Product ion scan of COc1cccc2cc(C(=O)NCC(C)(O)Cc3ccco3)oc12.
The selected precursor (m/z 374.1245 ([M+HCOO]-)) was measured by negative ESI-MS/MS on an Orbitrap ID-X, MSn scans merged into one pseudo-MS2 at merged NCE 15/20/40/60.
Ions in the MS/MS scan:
strong (>30%): 44.9976 98.0247 [C4H4NO2-] 132.0216 [C8H4O2-] 147.0449 [C9H7O2-] 246.0767 [C13H12NO4-] 328.1179 [C18H18NO5-]
medium (5-30%): 41.9983 [CNO-] 70.0296 [C3H4NO-] 81.0345 [C5H5O-] 104.0268 [C7H4O-]
weak (<5%): 117.0346 [C8H5O-] 180.0667 [C9H10NO3-] 310.1083 [C18H16NO4-]
